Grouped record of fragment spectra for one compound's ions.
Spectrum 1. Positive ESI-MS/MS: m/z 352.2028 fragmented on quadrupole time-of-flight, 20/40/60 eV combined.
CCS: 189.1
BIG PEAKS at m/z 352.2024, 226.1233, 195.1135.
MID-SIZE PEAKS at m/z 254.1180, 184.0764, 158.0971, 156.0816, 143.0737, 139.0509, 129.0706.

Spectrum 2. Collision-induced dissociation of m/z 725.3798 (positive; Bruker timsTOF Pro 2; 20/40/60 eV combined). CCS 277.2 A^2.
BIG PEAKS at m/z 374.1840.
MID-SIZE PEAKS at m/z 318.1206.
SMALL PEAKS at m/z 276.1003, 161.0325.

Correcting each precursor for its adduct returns 351.1955 from 352.2028 as [M+H]+, 351.1953 from 725.3798 as [2M+Na]+.
FORMULA: C21H25N3O2
FRAGMENTS: from the [2M+Na]+ precursor, 374.1840 C21H25N3NaO2+; 318.1206 C17H17N3NaO2+
SMILES: c1(C(C)(C)C)noc(CCCC(=O)N(C)c2cccc3ccccc23)n1
